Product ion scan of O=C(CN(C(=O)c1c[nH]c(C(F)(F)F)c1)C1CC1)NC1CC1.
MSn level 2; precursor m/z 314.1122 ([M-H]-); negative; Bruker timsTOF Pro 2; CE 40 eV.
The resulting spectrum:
114.016; 47 (C5H2F2N-)
114.056; 26
133.015; 44 (C5H2F3N-)
134.022; 48 (C5H3F3N-)
138.044; 38 (C6H6N2O2-)
139.051; 55 (C6H7N2O2-)
143.025; 16
143.062; 19 (C9H7N2-)
146.022; 20 (C6H3F3N-)
150.023; 15
161.010; 32 (C6H2F3NO-)
163.031; 23
171.057; 47 (C10H7N2O-)
179.083; 55 (C9H11N2O2-)
189.029; 32 (C7H4F3N2O-)
191.063; 100 (C10H8FN2O-)
211.068; 57 (C10H9F2N2O-)
214.062; 99
238.055; 22
274.100; 16 (C14H13FN3O2-)
CCS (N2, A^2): 170.0
